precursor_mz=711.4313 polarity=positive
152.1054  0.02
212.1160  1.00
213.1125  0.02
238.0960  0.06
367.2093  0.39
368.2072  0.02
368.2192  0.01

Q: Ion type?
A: [2M+Na]+
Q: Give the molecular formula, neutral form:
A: C19H28N4O2
Q: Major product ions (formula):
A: 238.0960 C12H13N3NaO+, 212.1160 C11H15N3Na+
Q: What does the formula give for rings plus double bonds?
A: 8
Q: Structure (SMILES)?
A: CCC(NC(=O)NCCc1nc2ccccc2n1CC)C1CCCO1
Q: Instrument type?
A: Bruker timsTOF Pro 2
Q: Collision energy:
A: 60 eV
Q: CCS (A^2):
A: 265.2
